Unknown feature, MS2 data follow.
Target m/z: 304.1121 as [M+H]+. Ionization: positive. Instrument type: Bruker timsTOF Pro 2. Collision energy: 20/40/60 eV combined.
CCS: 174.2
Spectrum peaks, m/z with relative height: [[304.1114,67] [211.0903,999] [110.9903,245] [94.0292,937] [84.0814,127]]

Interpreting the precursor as [M+H]+ gives M = 304.1121 - 1.0073, i.e. 303.1048 Da.
Formula: C15H17N3O2S, +2.2 ppm, RDBE 9 (one of 44 candidates at 10 ppm).
Fragment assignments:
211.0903 C10H15N2OS+, loss of C5H3NO
110.9903 C5H3OS+, loss of C10H15N3O
94.0292 C5H4NO+, loss of C10H14N2OS
84.0814 C5H10N+, loss of C10H8N2O2S; tetrahydropyridinium (piperidine type)
Structural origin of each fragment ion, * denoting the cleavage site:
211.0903 *N1CCC(NC(=O)c2ccsc2)CC1
110.9903 *C(=O)c1ccsc1
94.0292 *C(=O)c1cc[nH]c1
84.0814 *C1CCN(*)CC1
The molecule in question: N-[1-(1H-pyrrole-3-carbonyl)piperidin-4-yl]thiophene-3-carboxamide (C15H17N3O2S), SMILES O=C(NC1CCN(C(=O)c2cc[nH]c2)CC1)c1ccsc1.
